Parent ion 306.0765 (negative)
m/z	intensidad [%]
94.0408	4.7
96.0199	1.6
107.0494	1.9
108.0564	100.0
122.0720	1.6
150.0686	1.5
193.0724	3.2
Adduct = [M-H]-
Candidate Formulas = C13H14ClN5O2 (+0.6 ppm), C16H15F2NOS (-1.5 ppm), C9H12F3N7S (+3.5 ppm), C13H19ClFNO2S (+9.3 ppm); 57 CHNOPSFCl formulas within 10 ppm
Formula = C13H14ClN5O2
Precursor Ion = C13H13ClN5O2-
Fragments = 193.0724 C8H9N4O2-; 108.0564 C5H6N3-; 94.0408 C4H4N3-
Groups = amide, pyridine, aryl chloride
Smiles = O=C(NCC1CCC(c2ncn[nH]2)O1)c1ncccc1Cl
Instrument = Bruker timsTOF Pro 2
Collision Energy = 40 eV
Ccs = 175.8
